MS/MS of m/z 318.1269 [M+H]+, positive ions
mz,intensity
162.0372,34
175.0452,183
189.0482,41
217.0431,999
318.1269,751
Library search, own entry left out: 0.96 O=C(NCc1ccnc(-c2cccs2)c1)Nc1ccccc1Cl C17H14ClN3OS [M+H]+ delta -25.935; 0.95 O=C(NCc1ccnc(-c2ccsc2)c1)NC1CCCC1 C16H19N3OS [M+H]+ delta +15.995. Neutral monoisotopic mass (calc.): 317.1198. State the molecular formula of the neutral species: C16H19N3O2S. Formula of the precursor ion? C16H20N3O2S+. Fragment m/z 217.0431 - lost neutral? C5H11NO. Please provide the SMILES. O=C(NCc1ccnc(-c2cccs2)c1)NC1CCOCC1. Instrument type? Orbitrap ID-X. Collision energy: stepped or merged NCE 20/45/60.
